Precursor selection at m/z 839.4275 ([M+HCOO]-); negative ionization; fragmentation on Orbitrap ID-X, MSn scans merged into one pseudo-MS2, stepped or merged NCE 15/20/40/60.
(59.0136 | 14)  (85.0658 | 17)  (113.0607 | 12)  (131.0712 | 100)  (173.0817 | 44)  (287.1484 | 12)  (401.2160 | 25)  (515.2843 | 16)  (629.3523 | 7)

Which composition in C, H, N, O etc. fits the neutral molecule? C38H66O17
What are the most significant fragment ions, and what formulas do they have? 515.2843 C26H43O10-, 401.2160 C20H33O8-, 287.1484 C14H23O6-, 173.0817 C8H13O4-, 131.0712 C6H11O3-, 113.0607 C6H9O2-, 85.0658 C5H9O-, 59.0136 C2H3O2-
The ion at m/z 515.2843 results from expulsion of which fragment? C13H24O9
Which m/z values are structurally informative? 59.0136 = acetate or sugar cross-ring ion
Structure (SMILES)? CCC(C)C(OC(=O)C(OC(=O)C(OC(=O)C(OC(=O)C(OC(C)=O)C(C)CC)C(C)CC)C(C)CC)C(C)CC)C(=O)OCC(O)C(O)C(O)C(O)CO
